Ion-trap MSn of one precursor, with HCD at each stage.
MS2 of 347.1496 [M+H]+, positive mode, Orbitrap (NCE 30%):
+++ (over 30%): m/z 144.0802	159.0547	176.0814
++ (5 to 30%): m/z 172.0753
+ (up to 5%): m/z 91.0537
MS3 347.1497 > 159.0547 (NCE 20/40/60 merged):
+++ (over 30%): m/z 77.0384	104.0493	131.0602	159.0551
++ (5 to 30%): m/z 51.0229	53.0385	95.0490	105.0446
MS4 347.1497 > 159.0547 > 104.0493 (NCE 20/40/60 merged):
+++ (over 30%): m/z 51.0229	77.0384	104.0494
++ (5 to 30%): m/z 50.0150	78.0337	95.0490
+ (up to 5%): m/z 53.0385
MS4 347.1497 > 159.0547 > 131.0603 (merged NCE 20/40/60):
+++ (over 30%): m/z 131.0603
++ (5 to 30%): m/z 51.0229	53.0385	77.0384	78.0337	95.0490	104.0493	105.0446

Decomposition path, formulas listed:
C20H19N4O2+ -(C11H12N2O)-> C9H7N2O+ -(C2HNO)-> C7H6N+
C20H19N4O2+ -(C11H12N2O)-> C9H7N2O+ -(CO)-> C8H7N2+
{"formula": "C20H18N4O2", "smiles": "C(=O)(Cc1cn(C)c2ccccc12)NCc1nccnc1-c1ccco1"}
